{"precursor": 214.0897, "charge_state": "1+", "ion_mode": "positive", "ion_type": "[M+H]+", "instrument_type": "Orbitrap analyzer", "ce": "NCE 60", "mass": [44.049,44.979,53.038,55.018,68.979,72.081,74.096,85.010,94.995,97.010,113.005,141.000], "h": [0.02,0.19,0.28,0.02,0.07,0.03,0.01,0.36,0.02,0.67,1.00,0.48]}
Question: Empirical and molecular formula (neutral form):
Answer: C10H15NO2S
Question: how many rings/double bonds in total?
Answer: 4
Question: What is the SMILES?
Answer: C(C)N(CC)Cc1ccc(C(=O)O)s1
